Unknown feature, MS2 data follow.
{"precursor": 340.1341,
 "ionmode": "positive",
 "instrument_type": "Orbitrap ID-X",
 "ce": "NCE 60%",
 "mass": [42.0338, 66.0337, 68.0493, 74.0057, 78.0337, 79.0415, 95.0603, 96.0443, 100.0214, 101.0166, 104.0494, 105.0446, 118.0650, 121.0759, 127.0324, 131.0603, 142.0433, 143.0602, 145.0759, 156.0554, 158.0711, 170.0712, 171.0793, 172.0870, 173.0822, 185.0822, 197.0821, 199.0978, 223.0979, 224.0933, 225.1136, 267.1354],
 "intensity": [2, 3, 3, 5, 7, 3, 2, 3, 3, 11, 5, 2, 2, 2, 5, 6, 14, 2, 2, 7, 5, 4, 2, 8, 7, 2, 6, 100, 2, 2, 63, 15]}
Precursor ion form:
[M+H]+
Molecular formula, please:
C16H17N7S
Molecular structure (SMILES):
Cc1nsc(N2CCN(c3ccc(-c4cccnc4)nn3)CC2)n1
